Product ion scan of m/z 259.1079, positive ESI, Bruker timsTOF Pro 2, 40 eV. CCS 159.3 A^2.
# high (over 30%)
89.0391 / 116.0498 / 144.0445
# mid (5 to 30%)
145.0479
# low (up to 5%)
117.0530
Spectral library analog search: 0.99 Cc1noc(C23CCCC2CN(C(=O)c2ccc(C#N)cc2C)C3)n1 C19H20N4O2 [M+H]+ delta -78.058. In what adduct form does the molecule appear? [M+H]+. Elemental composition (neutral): C14H14N2O3. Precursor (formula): C14H15N2O3+. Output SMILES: C(=O)(NC1(C(=O)O)CCC1)c1cc2ccccc2[nH]1.
